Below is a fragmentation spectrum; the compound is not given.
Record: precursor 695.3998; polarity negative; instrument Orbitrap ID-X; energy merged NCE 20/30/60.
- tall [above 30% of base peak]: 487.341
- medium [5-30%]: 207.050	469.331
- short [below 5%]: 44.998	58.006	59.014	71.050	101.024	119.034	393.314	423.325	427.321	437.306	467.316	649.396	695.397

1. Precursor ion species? [M+HCOO]-
2. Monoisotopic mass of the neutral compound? 650.4030
3. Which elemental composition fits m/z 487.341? C30H47O5-
4. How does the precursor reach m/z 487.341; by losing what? C7H12O7
5. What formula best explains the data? C36H58O10
6. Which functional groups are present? ester; alcohol; glycoside
7. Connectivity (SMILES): CC1CCC2(C(=O)OC3OC(CO)C(O)C(O)C3O)CCC3(C)C(=CCC4C5(C)CC(O)C(O)C(C)(C)C5CCC43C)C2C1(C)O
